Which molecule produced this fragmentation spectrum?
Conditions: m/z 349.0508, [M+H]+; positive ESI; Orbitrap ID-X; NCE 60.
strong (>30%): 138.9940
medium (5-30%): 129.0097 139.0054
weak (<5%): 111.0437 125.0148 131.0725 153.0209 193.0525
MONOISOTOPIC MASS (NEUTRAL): 348.0432
Fragment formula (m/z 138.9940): C7H4ClO+
What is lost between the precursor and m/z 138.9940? C10H11ClN2O
Molecular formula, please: C17H14Cl2N2O2
Structure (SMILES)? CC1=NN(C(=O)c2ccccc2Cl)C(O)(c2ccc(Cl)cc2)C1
